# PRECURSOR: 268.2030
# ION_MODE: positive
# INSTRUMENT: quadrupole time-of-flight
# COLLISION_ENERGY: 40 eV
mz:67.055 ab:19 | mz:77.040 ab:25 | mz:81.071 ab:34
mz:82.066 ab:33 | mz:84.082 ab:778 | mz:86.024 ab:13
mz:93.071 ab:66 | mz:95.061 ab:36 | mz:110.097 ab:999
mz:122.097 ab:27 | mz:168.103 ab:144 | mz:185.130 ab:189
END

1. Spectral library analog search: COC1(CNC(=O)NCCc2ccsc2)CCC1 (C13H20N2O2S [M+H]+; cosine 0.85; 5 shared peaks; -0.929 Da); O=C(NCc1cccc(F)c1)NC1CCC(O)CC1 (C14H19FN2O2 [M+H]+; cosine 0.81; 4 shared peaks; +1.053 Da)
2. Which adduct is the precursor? [M+H]+
3. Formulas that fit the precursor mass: C11H26FN3O3 (-0.4 ppm), C7H25N9S (+1.3 ppm), C14H25N3O2 (+3.9 ppm); 6 CHNOPSFCl formulas within 10 ppm
4. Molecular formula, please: C14H25N3O2
5. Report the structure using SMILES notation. NC1CN(C(=O)COC2CCNCC2)CC12CCC2
6. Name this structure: 1-{8-amino-6-azaspiro[3.4]octan-6-yl}-2-(piperidin-4-yloxy)ethan-1-one
